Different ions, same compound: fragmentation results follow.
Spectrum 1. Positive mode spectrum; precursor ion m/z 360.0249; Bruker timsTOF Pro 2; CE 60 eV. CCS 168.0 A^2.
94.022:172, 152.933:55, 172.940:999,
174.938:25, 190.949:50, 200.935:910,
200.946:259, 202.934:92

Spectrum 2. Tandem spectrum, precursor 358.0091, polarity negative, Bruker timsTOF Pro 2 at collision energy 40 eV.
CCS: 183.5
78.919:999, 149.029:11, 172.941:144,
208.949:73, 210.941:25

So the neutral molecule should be 359.0176 from 360.0249 as [M+H]+, 359.0164 from 358.0091 as [M-H]-.
{"formula": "C14H15BrFNO4", "fragments": "from the [M+H]+ precursor, 200.935 C7H3BrFO+, 172.940 C6H3BrF+, 152.933 C6H2Br+, 94.022 C6H3F+", "smiles": "O=C(O)CN(C(=O)c1cc(Br)ccc1F)C1CCOCC1"}
